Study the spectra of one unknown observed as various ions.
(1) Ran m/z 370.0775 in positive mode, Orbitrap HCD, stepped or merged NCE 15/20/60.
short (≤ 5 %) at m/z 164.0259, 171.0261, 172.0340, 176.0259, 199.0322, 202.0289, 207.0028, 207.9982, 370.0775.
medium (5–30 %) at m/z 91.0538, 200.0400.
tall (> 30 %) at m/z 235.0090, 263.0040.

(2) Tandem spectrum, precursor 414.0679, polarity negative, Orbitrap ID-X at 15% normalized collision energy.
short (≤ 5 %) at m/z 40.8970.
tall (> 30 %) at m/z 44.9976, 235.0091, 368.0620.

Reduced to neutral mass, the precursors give 369.0702 from 370.0775 as [M+H]+; 369.0697 from 414.0679 as [M+HCOO]-.
1. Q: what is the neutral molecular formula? C19H16ClN3OS
2. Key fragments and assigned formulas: from the [M+HCOO]- precursor, 368.0620 C19H15ClN3OS-; 235.0091 C11H8ClN2S-
3. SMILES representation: O=C(CSc1ccc(-c2ccc(Cl)cc2)nn1)NCc1ccccc1
